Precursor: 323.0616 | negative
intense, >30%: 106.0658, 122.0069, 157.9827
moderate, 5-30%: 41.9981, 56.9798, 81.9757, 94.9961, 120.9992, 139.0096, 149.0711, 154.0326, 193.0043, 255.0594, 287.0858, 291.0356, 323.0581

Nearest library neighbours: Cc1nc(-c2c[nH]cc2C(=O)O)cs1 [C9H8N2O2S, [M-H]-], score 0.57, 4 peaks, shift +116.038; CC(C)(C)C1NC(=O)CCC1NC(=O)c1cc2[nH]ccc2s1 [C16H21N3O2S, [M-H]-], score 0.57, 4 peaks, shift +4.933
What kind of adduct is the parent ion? [M-H]-
What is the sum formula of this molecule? C15H17ClN2O2S
Top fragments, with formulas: 255.0594 C14H11N2OS-; 157.9827 C6H5ClNS-; 122.0069 C6H4NS-; 106.0658 C7H8N-; 41.9981 CNO-
How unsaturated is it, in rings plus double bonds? 8
What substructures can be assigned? methoxy, urea, benzene ring, thiophene, aryl chloride
Deduced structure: COC(CNC(=O)Nc1ccccc1C)c1ccc(Cl)s1
MS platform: Orbitrap ID-X, MSn scans merged into one pseudo-MS2
Collision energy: stepped or merged NCE 15/20/40/60
